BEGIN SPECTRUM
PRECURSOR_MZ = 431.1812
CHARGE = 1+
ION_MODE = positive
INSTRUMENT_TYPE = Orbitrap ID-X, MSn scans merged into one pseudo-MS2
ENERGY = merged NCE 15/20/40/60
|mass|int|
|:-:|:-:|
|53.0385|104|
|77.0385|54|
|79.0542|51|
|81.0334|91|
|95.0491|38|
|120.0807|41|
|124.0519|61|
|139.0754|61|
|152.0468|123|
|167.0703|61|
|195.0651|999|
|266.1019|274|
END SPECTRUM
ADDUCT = [M+H]+
NEUTRAL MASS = 430.1740
PRECURSOR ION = C22H27N2O7+
FRAGMENTS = 266.1019 C13H16NO5+; 195.0651 C10H11O4+; 167.0703 C9H11O3+; 152.0468 C8H8O3+; 139.0754 C8H11O2+; 124.0519 C7H8O2+; 79.0542 C6H7+; 77.0385 C6H5+
FORMULA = C22H26N2O7
SMILES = COc1cc(C(=O)NCCC(=O)NC(Cc2ccccc2)C(=O)O)cc(OC)c1OC
